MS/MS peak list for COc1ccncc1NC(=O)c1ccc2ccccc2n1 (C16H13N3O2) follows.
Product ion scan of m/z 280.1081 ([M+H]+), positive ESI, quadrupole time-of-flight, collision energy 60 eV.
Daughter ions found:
- 236.0828,39
- 151.0508,583
- 136.0271,999
- 130.0655,905
- 128.0496,161
- 123.0555,143
- 108.0319,440
- 103.0542,247
- 102.0464,26
- 101.0389,39
- 95.0602,107
- 94.0287,190
- 82.0286,80
- 80.0366,116
- 77.0385,209
CCS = 165.4
